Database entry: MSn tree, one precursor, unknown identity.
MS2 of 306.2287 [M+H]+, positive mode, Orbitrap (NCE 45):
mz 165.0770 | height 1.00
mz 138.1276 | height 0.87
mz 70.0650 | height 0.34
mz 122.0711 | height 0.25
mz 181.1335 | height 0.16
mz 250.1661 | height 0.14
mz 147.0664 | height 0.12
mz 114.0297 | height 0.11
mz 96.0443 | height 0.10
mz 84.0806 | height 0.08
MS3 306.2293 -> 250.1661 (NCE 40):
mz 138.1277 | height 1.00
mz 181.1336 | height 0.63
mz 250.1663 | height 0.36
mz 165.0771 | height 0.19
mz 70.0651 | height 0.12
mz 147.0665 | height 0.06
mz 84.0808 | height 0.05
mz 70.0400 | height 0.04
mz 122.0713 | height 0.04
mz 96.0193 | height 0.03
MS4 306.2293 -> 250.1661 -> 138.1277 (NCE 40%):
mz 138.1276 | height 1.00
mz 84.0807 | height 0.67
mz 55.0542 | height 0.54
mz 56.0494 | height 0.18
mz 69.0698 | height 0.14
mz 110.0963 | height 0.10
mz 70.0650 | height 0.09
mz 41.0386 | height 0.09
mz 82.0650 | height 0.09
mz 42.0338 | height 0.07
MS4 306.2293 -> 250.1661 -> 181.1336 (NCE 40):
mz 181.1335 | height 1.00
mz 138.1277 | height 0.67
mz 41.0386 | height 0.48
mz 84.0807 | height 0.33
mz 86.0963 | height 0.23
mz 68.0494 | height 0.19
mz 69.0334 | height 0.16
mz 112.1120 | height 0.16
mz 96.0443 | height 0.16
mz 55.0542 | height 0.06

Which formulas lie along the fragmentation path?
C16H28N5O+ -(C4H8)-> C12H20N5O+ -(C3H4N4O)-> C9H16N+
C16H28N5O+ -(C4H8)-> C12H20N5O+ -(C2H3N3)-> C10H17N2O+
{"formula": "C16H27N5O", "smiles": "CC(C)(C)n1cnc(C(=O)NC2CC(N3CCCCC3)C2)n1"}
